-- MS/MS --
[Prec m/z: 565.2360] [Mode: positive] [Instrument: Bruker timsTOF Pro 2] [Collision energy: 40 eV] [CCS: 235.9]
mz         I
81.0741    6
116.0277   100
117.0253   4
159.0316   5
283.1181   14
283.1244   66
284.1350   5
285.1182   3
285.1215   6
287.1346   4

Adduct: [2M+H]+
Formula: C12H18N4O2S
Precursor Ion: C24H37N8O4S2+
Fragments: 116.0277 C3H6N3S+
Smiles: Cc1nnc(NC(=O)NC2CC3CC(CO)CC32)s1
